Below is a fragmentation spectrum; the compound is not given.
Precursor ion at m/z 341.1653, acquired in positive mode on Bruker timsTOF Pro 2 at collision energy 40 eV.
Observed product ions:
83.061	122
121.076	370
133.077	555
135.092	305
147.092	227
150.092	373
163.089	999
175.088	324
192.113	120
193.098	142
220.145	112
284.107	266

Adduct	[M+H]+
Fragments	175.088 C10H11N2O+; 163.089 C6H15N2OS+; 150.092 C9H12NO+; 133.077 C8H9N2+; 121.076 C7H9N2+
Formula	C15H24N4O3S
Rdbe	6
Smiles	C1CC(CNS(=O)(=O)CC)C(c2nccn2C)N(C2CC2)C1=O
